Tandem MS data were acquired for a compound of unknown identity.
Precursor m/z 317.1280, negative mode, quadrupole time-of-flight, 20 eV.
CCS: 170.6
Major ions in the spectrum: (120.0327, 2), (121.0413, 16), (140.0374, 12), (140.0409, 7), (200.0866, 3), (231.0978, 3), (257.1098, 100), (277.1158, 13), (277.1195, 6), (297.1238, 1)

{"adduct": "[M-H]-", "formula": "C15H18F4N2O", "smiles": "FC(F)(F)C1CNCC1C(=O)NCCc1ccc(F)cc1C"}
